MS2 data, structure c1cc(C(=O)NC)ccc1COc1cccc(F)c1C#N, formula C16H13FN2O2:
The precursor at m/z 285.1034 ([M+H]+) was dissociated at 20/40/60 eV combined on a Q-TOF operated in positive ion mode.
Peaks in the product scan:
abundant [30-100%]: 90.047, 118.042, 149.084, 254.062 | less abundant [5-30%]: 89.039, 92.061, 120.081, 148.076, 285.104 | low abundance [0-5%]: 116.050
